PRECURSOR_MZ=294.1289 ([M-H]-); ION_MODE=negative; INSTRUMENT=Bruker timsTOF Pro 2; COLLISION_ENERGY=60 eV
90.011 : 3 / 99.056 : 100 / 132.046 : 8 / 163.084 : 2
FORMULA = C14H21N3O2S
SMILES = CNC(=O)c1ccc(C)c(NC(=O)C(N)CCSC)c1
